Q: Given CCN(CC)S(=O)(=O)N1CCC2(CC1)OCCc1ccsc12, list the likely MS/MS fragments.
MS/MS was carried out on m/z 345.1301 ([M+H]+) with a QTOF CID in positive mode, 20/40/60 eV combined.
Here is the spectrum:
strong (>30%): 165.070 345.131 [C15H25N2O3S2+]
medium (5-30%): 136.043 [C4H10NO2S+] 175.059 [C11H11S+] 192.085 [C11H14NS+] 163.058 [C10H11S+] 272.042 [C11H14NO3S2+] 153.038 [C8H9OS+] 190.070 [C11H12NS+] 208.080 [C11H14NOS+] 327.120 [C15H23N2O2S2+] 148.035 [C9H8S+] 147.027 [C9H7S+] 193.074 164.056 111.027 [C6H7S+]
